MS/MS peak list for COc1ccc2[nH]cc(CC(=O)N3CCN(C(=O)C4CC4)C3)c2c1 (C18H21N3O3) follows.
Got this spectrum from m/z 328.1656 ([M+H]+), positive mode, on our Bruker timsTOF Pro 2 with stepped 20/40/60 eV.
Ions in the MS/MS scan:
{"mass": [90.048,137.073,141.102,145.054,157.054,160.077,172.073,174.094,184.063,200.072,227.106,243.113], "rel_int": [276,291,347,544,297,1000,385,784,360,258,258,514], "assignment": ["","C7H9N2O+","C7H13N2O+","C9H7NO+","C10H7NO+","C10H10NO+","","","C11H8N2O+","C12H10NO2+","","C14H15N2O2+"]}
Collision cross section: 181.0
